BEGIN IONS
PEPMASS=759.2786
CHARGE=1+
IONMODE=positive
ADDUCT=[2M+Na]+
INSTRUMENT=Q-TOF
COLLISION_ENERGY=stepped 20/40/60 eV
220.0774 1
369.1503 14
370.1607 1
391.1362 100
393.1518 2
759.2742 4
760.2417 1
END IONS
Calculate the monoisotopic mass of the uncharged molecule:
368.1449
Formula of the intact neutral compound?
C20H18F2N4O
